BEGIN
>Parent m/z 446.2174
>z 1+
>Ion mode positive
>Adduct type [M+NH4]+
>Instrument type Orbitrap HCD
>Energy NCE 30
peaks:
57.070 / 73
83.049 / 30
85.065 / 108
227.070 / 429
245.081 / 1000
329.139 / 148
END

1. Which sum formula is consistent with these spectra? C24H28O7
2. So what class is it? Phenylpropanoids and polyketides > Coumarins and derivatives > Pyranocoumarins
3. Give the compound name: [8,8-dimethyl-10-(3-methylbut-2-enoyloxy)-2-oxo-9,10-dihydropyrano[2,3-f]chromen-9-yl] 3-methylbutanoate
4. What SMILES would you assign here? CC(C)=CC(=O)OC1c2c(ccc3ccc(=O)oc23)OC(C)(C)C1OC(=O)CC(C)C
5. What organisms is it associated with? Glehnia littoralis
